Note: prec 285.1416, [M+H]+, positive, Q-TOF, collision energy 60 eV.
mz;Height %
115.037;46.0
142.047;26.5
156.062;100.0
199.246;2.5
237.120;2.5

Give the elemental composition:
C14H18F2N2O2
Main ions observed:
156.062 C8H8F2N+, 142.047 C7H6F2N+, 115.037 C6H5F2+
Proposed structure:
CCCCC(=O)NC(C(=O)NC)c1ccc(F)c(F)c1
